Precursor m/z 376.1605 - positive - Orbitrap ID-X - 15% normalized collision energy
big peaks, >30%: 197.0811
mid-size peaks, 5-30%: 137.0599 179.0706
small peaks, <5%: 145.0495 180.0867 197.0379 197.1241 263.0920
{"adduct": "[M+NH4]+", "candidate_formulas": "C16H22O9 (+0.8 ppm), C20H23ClN2S (-1.0 ppm), C10H23N4O8P (+3.7 ppm), C14H27FO5S2 (-4.8 ppm); 43 CHNOPSFCl formulas within 5 ppm", "formula": "C16H22O9", "smiles": "O1C(CO)C(O)C(O)C(O)C1Oc1cc(OC)ccc1CCC(=O)O"}
